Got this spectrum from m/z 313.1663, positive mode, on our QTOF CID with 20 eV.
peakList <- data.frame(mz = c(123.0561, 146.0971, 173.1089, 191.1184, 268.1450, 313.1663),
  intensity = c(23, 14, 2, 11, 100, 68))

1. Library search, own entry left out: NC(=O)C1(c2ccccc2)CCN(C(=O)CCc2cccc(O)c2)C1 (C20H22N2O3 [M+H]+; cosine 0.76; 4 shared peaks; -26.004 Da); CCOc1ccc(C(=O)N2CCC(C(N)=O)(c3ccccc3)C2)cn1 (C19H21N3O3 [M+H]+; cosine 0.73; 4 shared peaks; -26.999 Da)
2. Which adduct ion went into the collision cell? [M+H]+
3. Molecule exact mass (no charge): 312.1586
4. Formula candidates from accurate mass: C14H29FO2S2 (-0.9 ppm), C17H20N4O2 (+1.3 ppm), C12H20F4N4O (+5.4 ppm), C13H16N10 (+9.9 ppm), C17H25FO2S (+9.9 ppm); 32 CHNOPSFCl formulas within 10 ppm
5. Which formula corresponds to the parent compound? C17H20N4O2
6. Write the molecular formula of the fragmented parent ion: C17H21N4O2+
7. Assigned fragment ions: 268.1450 C16H18N3O+, 191.1184 C11H15N2O+, 146.0971 C10H12N+, 123.0561 C6H7N2O+
8. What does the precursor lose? CH3NO (formamide (or NH3 + CO)) to 268.1450
9. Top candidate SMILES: CCc1cc(C(=O)N2CCC(C(N)=O)(c3ccccc3)C2)[nH]n1
10. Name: 1-(3-ethyl-1H-pyrazole-5-carbonyl)-3-phenylpyrrolidine-3-carboxamide
